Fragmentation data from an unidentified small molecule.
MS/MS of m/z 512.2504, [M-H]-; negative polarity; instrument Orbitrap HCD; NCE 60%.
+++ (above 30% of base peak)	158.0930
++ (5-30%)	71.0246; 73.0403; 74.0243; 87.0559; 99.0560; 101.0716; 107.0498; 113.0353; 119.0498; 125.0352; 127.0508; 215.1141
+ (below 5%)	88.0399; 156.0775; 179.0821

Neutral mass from [M-H]-: 512.2504 + 1.0073 = 513.2577 Da.
There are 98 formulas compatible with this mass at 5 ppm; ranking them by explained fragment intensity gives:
C20H36N9O5P 0.0 ppm, 100%
C21H36ClN9O4 -0.4 ppm, 100%
C26H35N5O6 -2.1 ppm, 100%
Equal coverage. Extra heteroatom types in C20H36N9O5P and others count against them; C26H35N5O6 stands (-2.1 ppm, RDBE 12).
Assign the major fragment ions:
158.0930 C6H12N3O2-, loss of C20H22N2O4
127.0508 C5H7N2O2-, loss of C21H27N3O4
101.0716 C4H9N2O-, loss of C22H25N3O5
87.0559 C3H7N2O-, loss of C23H27N3O5
73.0403 C2H5N2O-, loss of C24H29N3O5
So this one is DAMGO, C26H35N5O6, with SMILES CC(NC(=O)C(N)Cc1ccc(O)cc1)C(=O)NCC(=O)N(C)C(Cc1ccccc1)C(=O)NCCO.
What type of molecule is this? Organic acids and derivatives > Carboxylic acids and derivatives > Amino acids, peptides, and analogues
